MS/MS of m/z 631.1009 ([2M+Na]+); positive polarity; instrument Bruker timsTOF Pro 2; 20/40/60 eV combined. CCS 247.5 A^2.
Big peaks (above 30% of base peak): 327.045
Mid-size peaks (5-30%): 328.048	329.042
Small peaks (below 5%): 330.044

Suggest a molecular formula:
C11H16N2O4S2
